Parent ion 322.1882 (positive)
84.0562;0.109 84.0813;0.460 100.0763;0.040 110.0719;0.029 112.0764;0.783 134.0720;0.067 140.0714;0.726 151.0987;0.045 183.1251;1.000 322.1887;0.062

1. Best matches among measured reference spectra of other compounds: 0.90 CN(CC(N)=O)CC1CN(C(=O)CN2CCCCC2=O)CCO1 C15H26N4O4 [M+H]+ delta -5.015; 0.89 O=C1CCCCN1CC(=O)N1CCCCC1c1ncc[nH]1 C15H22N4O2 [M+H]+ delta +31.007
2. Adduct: [M+H]+
3. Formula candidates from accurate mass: C13H28N3O4P (-2.6 ppm), C15H23N5O3 (+2.6 ppm), C15H31NO2S2 (+4.1 ppm), C20H23N3O (-9.9 ppm); 17 CHNOPSFCl formulas within 10 ppm
4. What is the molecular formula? C15H23N5O3
5. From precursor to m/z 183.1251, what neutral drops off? C7H9NO2
6. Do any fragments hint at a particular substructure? 84.0813 = tetrahydropyridinium (piperidine type)
7. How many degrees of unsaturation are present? 7
8. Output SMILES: COC1CC(c2nc(C)n[nH]2)N(C(=O)CN2CCCCC2=O)C1
9. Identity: 1-{2-[(2S,4R)-4-methoxy-2-(3-methyl-1H-1,2,4-triazol-5-yl)pyrrolidin-1-yl]-2-oxoethyl}piperidin-2-one
10. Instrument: Bruker timsTOF Pro 2
11. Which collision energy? stepped 20/40/60 eV
12. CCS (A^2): 173.6
